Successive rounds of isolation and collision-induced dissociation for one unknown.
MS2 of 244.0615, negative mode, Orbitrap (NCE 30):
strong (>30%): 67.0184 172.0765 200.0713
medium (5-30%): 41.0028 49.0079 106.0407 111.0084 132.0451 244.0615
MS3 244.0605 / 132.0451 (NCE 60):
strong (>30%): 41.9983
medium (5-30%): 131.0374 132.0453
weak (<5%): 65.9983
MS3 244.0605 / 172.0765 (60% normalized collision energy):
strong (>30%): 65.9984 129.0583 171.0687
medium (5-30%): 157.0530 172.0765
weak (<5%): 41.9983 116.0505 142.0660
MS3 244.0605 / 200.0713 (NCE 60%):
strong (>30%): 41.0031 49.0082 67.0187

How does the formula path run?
C13H10NO4-, minus C5H4O3 gives C8H6NO-
C13H10NO4-, minus C2O3 gives C11H10NO-
C13H10NO4-, minus CO2 gives C12H10NO2-
1. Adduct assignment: [M-H]-
2. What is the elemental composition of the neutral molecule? C13H11NO4
3. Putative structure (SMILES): OC(=O)c1cccc(C)c1NC(=O)c1ccco1
